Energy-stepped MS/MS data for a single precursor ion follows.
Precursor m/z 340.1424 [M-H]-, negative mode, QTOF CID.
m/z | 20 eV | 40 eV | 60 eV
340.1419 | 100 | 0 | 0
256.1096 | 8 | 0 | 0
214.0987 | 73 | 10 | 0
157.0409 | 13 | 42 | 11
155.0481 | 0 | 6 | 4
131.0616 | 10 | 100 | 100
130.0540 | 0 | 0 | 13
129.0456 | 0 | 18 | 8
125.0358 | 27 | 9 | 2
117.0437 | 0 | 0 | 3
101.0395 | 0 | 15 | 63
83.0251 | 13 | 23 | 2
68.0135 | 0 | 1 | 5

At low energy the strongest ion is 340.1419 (C17H18N5O3-), but at high energy 131.0616 (C8H7N2-) outgrows it.
Question: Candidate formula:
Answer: C17H19N5O3
Question: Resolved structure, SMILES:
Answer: Cc1nnc(C2CN(C(=O)Cc3n[nH]c4ccccc34)CC(C)O2)o1
